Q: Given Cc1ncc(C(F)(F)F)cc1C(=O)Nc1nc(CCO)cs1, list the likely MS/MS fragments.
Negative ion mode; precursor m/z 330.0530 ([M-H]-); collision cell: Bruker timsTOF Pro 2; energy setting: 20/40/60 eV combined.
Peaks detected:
strong (>30%): 330.0531 [C13H11F3N3O2S-] 300.0431 [C12H9F3N3OS-] 228.0397
medium (5-30%): 266.0554 185.0338 [C8H4F3N2-] 160.0388 [C7H5F3N-] 165.0276
weak (<5%): 220.0051 246.0488 138.0163 [C7H2F2N-]
Collision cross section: 171.1
